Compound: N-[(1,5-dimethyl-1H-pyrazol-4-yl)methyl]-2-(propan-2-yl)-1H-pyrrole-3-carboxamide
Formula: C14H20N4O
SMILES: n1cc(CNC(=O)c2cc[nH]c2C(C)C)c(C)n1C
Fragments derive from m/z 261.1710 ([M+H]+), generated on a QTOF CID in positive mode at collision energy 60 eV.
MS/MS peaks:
80.0503 22 / 92.0508 20 / 93.0582 43 / 97.0770 8 / 108.0813 11 / 109.0768 100 / 121.0532 9 / 136.0761 14
